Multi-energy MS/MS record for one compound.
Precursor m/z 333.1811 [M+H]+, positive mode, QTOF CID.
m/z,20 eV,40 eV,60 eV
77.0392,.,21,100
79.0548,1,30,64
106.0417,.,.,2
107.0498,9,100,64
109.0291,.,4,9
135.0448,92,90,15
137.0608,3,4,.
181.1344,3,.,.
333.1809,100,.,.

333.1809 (C18H25N2O4+) is most intense at low collision energy but is overtaken by 77.0392 (C6H5+) at high collision energy.
1. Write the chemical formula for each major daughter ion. 135.0448 C8H7O2+, 107.0498 C7H7O+, 79.0548 C6H7+, 77.0392 C6H5+
2. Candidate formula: C18H24N2O4
3. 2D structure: NC(=O)C1CCOC1C1CCN(C(=O)c2ccoc2C2CC2)CC1
